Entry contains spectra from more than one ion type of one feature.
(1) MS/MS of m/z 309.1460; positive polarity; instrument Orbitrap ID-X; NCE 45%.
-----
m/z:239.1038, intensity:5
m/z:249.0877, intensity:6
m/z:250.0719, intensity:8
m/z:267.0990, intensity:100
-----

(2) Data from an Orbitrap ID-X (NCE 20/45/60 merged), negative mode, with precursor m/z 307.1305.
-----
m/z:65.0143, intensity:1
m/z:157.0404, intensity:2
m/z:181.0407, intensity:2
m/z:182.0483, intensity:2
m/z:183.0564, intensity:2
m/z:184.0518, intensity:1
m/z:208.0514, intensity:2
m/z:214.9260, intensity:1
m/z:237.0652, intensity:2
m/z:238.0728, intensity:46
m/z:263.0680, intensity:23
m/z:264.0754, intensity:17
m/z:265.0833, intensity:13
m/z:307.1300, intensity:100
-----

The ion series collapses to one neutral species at 308.1387 from 309.1460 as [M+H]+; 308.1378 from 307.1305 as [M-H]-.
Best-fit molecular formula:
C16H16N6O
Major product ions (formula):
from the [M+H]+ precursor, 267.0990 C13H11N6O+, 250.0719 C13H8N5O+, 249.0877 C13H9N6+, 239.1038 C12H11N6+
Enter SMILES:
CC(C)n1nc(-c2cc3cc(O)ccc3[nH]2)c2c(N)ncnc21
